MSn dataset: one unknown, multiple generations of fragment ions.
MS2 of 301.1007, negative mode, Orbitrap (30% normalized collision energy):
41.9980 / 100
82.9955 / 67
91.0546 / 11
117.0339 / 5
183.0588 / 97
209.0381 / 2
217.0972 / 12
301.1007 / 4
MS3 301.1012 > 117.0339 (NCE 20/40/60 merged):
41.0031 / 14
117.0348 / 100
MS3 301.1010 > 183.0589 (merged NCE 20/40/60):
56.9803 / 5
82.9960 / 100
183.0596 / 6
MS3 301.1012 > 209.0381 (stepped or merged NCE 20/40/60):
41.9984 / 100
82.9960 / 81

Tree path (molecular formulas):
C16H17N2O2S- -(C8H12N2OS)-> C8H5O-
C16H17N2O2S- -(C8H6O)-> C8H11N2OS-
C16H17N2O2S- -(C7H8)-> C9H9N2O2S-
- What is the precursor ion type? [M-H]-
- Which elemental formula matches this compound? C16H18N2O2S
- Compound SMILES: O=C(Cc1ccccc1)NCCCNC(=O)c1cccs1
